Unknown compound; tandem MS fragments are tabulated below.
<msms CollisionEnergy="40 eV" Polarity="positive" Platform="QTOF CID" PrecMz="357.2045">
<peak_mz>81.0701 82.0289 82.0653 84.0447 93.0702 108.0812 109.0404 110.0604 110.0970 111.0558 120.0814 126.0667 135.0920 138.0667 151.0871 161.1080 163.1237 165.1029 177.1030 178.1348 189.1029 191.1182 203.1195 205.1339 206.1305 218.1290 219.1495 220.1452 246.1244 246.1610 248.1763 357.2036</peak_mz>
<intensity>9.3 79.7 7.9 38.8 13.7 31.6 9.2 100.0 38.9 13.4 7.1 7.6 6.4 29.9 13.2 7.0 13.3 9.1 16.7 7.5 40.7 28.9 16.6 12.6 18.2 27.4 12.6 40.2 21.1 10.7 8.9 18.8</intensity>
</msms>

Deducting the [M+H]+ adduct from the precursor gives 357.2045 - 1.0073 = 356.1972 Da.
Within 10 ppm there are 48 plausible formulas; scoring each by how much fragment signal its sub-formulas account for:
C15H25FN6O3 0.0 ppm, 97%
C16H29N4O3P -1.4 ppm, 97%
C18H24N6O2 +3.2 ppm, 100%
Result: C18H24N6O2 explains the most MS/MS signal at +3.2 ppm, RDBE 10.
Assign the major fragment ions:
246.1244 C13H16N3O2+, loss of C5H9N3
220.1452 C12H18N3O+, loss of C6H7N3O
218.1290 C12H16N3O+, loss of C6H9N3O
206.1305 C11H16N3O+, loss of C7H9N3O
191.1182 C11H15N2O+, loss of C7H10N4O
189.1029 C11H13N2O+, loss of C7H12N4O
138.0667 C6H8N3O+, loss of C12H17N3O
110.0970 C7H12N+, loss of C11H13N5O2
108.0812 C7H10N+, loss of C11H15N5O2
Give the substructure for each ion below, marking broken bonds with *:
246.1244 *C(=O)N1CC2CCCC2(c2nnc(C3CC3)o2)C1
220.1452 *N1CC2CCCC2(c2nnc(C3CC3)o2)C1
218.1290 *N1CC2CCCC2(c2nnc(C3CC3)o2)C1
138.0667 *C(=O)c1c(C)nnn1CC
We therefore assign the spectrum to C1CC1c1nnc(C23CCCC2CN(C(=O)c2c(C)nnn2CC)C3)o1, a compound of formula C18H24N6O2.
